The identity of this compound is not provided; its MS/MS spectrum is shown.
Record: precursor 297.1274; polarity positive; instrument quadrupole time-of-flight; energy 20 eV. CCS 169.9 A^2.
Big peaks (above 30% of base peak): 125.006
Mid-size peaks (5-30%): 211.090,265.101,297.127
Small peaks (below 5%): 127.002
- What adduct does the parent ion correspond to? [M+H]+
- Molecular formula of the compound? C14H20N2O3S
- Give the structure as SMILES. COCCC(=O)N1CCN(C(=O)c2cscc2C)CC1
